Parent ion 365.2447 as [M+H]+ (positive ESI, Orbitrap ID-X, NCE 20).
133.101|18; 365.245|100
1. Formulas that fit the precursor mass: C21H28N6 (-0.3 ppm), C18H37O5P (-1.2 ppm), C19H37ClO4 (-1.7 ppm); 13 CHNOPSFCl formulas within 5 ppm
2. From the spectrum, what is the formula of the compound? C21H28N6
3. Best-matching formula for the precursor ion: C21H29N6+
4. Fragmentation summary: 133.101 C10H13+
5. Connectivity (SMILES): CCc1nnc2cc(N3CCN(Cc4ccc(C(C)C)cc4)CC3)cnn12
